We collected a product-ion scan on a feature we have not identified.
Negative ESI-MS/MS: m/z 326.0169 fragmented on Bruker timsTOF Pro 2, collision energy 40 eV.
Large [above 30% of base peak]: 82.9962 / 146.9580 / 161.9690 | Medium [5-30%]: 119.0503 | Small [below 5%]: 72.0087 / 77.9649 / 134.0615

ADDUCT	[M-H]-
FORMULA	C13H13NO5S2
SMILES	O=C(O)C(Cc1ccc(O)cc1)NS(=O)(=O)c1ccsc1
